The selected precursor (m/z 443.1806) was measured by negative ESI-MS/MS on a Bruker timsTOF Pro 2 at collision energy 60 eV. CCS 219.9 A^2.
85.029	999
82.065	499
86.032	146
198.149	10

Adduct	[M+HCOO]-
Candidate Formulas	C11H28ClN10O2P (+0.3 ppm), C15H31N2O8P (+1.5 ppm), C20H25F3N2O3 (+1.7 ppm), C14H27F5N2O5 (-4.1 ppm); 95 CHNOPSFCl formulas within 10 ppm
Formula	C20H25F3N2O3
Name	7-methyl-N-[(1r,3r)-3-[3-(trifluoromethyl)phenyl]cyclobutyl]-2,6-dioxa-9-azaspiro[4.5]decane-9-carboxamide
Smiles	CC1CN(C(=O)NC2CC(c3cccc(C(F)(F)F)c3)C2)CC2(CCOC2)O1
